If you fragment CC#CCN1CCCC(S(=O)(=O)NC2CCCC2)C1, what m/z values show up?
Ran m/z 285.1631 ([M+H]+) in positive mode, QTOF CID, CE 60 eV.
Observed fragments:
peaks:
- {mz: 67.0537, intensity: 13, label: "C5H7+"}
- {mz: 68.0496, intensity: 42, label: "C4H6N+"}
- {mz: 70.0656, intensity: 26, label: "C4H8N+"}
- {mz: 77.0393, intensity: 34, label: "C6H5+"}
- {mz: 79.0546, intensity: 24, label: "C6H7+"}
- {mz: 80.0499, intensity: 38, label: "C5H6N+"}
- {mz: 82.0656, intensity: 100, label: "C5H8N+"}
- {mz: 84.0810, intensity: 92, label: "C5H10N+"}
- {mz: 91.0551, intensity: 28, label: "C7H7+"}
- {mz: 93.0583, intensity: 12, label: "C6H7N+"}
- {mz: 93.0710, intensity: 11, label: "C7H9+"}
- {mz: 94.0654, intensity: 98, label: "C6H8N+"}
- {mz: 105.0710, intensity: 14, label: "C8H9+"}
- {mz: 106.0661, intensity: 16, label: "C7H8N+"}
- {mz: 107.0735, intensity: 15, label: "C7H9N+"}
- {mz: 108.0815, intensity: 54, label: "C7H10N+"}
- {mz: 120.0808, intensity: 25, label: "C8H10N+"}
- {mz: 121.0882, intensity: 10, label: "C8H11N+"}
- {mz: 122.0973, intensity: 45, label: "C8H12N+"}
- {mz: 136.1128, intensity: 65, label: "C9H14N+"}
Collision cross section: 173.1
